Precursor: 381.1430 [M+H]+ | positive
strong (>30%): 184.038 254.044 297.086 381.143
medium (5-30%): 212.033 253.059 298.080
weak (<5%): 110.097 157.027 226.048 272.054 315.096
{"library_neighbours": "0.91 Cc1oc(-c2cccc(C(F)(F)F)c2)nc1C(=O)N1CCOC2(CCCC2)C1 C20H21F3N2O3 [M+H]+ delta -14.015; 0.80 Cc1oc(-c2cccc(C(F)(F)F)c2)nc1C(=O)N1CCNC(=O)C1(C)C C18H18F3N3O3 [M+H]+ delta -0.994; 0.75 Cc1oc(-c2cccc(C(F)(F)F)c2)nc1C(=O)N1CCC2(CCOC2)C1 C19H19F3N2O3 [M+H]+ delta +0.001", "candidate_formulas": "C14H22F6N2OS (+0.1 ppm), C11H22Cl2N10O (+0.6 ppm), C19H19F3N2O3 (+2.5 ppm), C17H16N8O3 (+3.1 ppm); 126 CHNOPSFCl formulas within 10 ppm", "formula": "C19H19F3N2O3", "precursor_ion": "C19H20F3N2O3+", "fragments": "315.096 C14H14F3N2O3+; 297.086 C14H12F3N2O2+; 254.044 C12H7F3NO2+; 253.059 C12H8F3N2O+; 226.048 C11H7F3NO+; 212.033 C10H5F3NO+; 184.038 C9H5F3N+; 110.097 C7H12N+", "name": "8-{5-methyl-2-[3-(trifluoromethyl)phenyl]-1,3-oxazole-4-carbonyl}-5-oxa-8-azaspiro[3.5]nonane", "smiles": "Cc1oc(-c2cccc(C(F)(F)F)c2)nc1C(=O)N1CCOC2(CCC2)C1", "instrument": "Bruker timsTOF Pro 2", "collision_energy": "20/40/60 eV combined", "ccs": "190.3"}
